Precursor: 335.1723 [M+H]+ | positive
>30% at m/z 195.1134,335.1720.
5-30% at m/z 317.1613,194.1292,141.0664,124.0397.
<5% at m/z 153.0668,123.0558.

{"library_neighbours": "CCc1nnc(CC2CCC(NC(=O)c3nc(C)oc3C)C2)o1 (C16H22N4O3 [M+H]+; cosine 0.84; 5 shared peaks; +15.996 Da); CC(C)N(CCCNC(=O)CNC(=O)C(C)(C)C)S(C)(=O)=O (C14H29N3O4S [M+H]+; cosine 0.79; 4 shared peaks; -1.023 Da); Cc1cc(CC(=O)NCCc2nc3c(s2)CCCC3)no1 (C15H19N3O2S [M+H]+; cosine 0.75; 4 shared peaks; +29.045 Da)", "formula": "C16H22N4O4", "neutral_losses": "H2O (water) to 317.1613", "smiles": "CCc1ocnc1C(=O)NCC(CC)NC(=O)c1ncoc1CC", "name": "5-ethyl-N-{1-[(5-ethyl-1,3-oxazol-4-yl)formamido]butan-2-yl}-1,3-oxazole-4-carboxamide", "instrument": "Bruker timsTOF Pro 2", "collision_energy": "20 eV", "ccs": "181.1"}
